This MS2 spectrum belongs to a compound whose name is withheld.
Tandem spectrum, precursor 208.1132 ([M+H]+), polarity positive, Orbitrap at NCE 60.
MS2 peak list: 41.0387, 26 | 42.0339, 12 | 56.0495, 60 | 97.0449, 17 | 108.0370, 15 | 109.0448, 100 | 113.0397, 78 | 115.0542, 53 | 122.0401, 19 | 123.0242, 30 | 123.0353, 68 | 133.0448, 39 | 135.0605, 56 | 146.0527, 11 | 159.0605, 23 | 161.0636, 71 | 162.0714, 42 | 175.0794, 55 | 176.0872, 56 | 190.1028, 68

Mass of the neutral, [M+H]+ basis: 208.1132 - 1.0073 = 207.1059 Da
C12H14FNO (-0.1 ppm, RDBE 6) is the single formula within the 5 ppm limit.
The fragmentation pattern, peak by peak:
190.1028 C12H13FN+, loss of water (H2O)
176.0872 C11H11FN+, loss of CH4O
175.0794 C11H10FN+, loss of CH5O
161.0636 C10H8FN+, loss of C2H7O
135.0605 C9H8F+, loss of C3H7NO
109.0448 C7H6F+, loss of C5H9NO; fluorobenzyl
56.0495 C3H6N+, loss of C9H9FO
The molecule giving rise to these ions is CCC(=NO)C(C)=Cc1ccc(F)cc1 (C12H14FNO).
